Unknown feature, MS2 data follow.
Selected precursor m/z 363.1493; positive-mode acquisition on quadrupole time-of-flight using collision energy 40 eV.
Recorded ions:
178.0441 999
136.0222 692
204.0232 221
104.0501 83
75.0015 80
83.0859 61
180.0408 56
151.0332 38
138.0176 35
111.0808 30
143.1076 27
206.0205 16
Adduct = [M+H]+
Neutral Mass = 362.1413
Precursor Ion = C17H23N4O3S+
Fragments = 204.0232 C9H6N3OS+; 178.0441 C8H8N3S+; 111.0808 C7H11O+; 83.0859 C6H11+
Formula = C17H22N4O3S
Rdbe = 9
Groups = ester; methoxy; urea; benzene ring
Smiles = CCC(CC)(CC(=O)OC)NC(=O)Nc1nc(-c2ccccc2)ns1
Name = methyl 3-ethyl-3-{[(3-phenyl-1,2,4-thiadiazol-5-yl)carbamoyl]amino}pentanoate
